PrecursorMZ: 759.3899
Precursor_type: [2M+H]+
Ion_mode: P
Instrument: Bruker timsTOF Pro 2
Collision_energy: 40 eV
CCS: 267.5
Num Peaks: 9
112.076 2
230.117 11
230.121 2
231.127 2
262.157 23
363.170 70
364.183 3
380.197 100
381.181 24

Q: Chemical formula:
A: C22H25N3O3
Q: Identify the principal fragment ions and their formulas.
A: 380.197 C22H26N3O3+; 363.170 C22H23N2O3+; 262.157 C14H20N3O2+; 230.117 C14H16NO2+
Q: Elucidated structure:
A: NC(=O)c1ccc(C)c(NC(=O)C2CCCN(C(=O)Cc3ccccc3)C2)c1
